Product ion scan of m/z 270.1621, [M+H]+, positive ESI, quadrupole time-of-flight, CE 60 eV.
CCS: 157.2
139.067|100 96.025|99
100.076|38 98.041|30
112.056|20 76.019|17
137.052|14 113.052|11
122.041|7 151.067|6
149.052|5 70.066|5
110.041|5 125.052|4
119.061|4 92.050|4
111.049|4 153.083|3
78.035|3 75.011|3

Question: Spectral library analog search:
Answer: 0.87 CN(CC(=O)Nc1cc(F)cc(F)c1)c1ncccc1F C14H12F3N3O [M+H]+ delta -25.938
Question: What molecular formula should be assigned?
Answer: C13H20FN3O2
Question: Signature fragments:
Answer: 100.076 = methylene-morpholinium
Question: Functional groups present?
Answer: alcohol; tertiary amine; pyridine; morpholine; aryl fluoride
Question: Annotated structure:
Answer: CN(CC(O)CN1CCOCC1)c1ccc(F)cn1
